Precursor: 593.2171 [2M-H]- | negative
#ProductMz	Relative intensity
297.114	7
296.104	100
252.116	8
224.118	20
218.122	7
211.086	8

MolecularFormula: C16H15N3O3. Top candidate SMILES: Cc1cnc(C(=O)N2Cc3ccccc3CC2C(=O)O)cn1. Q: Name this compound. 2-(5-methylpyrazine-2-carbonyl)-1,2,3,4-tetrahydroisoquinoline-3-carboxylic acid. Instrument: Bruker timsTOF Pro 2. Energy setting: stepped 20/40/60 eV. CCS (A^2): 229.8.
